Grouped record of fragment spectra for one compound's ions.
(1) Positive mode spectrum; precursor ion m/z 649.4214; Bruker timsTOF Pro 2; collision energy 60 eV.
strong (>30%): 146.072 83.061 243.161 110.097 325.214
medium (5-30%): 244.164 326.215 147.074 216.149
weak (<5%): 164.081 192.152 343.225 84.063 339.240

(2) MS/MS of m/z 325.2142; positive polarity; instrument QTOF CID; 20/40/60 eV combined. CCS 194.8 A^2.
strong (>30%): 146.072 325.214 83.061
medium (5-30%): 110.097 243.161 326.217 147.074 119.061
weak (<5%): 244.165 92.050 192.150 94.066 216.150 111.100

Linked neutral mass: 324.2071 from 649.4214 as [2M+H]+, 324.2069 from 325.2142 as [M+H]+
- So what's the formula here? C18H24N6
- Fragment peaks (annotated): from the [M+H]+ precursor, 243.161 C14H19N4+; 146.072 C8H8N3+; 119.061 C7H7N2+; 110.097 C7H12N+; 83.061 C4H7N2+
- Which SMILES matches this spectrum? CN(CC1CCCN(C)C1c1cncn1C)c1ccnc(C#N)c1
